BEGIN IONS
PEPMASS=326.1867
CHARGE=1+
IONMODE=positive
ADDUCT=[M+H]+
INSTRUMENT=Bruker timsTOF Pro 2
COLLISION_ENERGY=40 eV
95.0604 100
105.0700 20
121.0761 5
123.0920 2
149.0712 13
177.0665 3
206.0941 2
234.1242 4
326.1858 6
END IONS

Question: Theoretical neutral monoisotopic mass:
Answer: 325.1790
Question: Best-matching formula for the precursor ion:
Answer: C19H24N3O2+
Question: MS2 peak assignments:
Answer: 149.0712 C8H9N2O+; 105.0700 C8H9+; 95.0604 C5H7N2+
Question: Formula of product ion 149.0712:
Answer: C8H9N2O+
Question: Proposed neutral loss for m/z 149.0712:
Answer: C11H15NO
Question: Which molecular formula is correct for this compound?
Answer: C19H23N3O2
Question: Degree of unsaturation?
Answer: 10
Question: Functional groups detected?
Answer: imide; benzene ring; pyrazole
Question: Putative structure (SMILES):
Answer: Cc1ccccc1CCCN1C(=O)CC(Cc2cnn(C)c2)C1=O
